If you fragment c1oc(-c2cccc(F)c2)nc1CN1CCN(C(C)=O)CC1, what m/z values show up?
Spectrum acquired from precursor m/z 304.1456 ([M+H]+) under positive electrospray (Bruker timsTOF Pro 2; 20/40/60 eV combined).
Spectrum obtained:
• 75.023   5 C6H3+
• 101.039   37
• 121.045   100
• 129.049   4
• 148.056   31 C9H7FN+
• 176.052   45 C10H7FNO+
• 262.135   18 C14H17FN3O+
• 304.146   35 C16H19FN3O2+
Collision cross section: 174.4
